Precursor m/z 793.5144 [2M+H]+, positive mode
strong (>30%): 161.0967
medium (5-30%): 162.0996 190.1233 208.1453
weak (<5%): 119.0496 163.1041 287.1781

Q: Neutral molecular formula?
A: C23H32N4O2
Q: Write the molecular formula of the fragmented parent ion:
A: C46H65N8O4+
Q: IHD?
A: 10
Q: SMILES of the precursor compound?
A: Cc1nn(C)c(C)c1C1C(CNCc2cccc3c2OC(C)(C)C3)CC(=O)N1C
Q: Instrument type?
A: Bruker timsTOF Pro 2
Q: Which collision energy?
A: 60 eV
Q: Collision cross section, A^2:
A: 287.4
